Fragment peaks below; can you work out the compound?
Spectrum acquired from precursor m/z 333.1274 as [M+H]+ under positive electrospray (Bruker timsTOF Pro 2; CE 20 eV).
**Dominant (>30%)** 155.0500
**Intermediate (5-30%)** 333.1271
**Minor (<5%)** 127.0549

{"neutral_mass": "332.1195", "precursor_ion": "C17H21N2O3S+", "fragments": "155.0500 C11H7O+", "formula": "C17H20N2O3S", "rdbe": "9", "groups": "amide; sulfonamide; benzene ring; piperidine", "name": "N-(1-methanesulfonylpiperidin-4-yl)naphthalene-2-carboxamide", "smiles": "c1cc(C(=O)NC2CCN(S(C)(=O)=O)CC2)cc2ccccc12"}
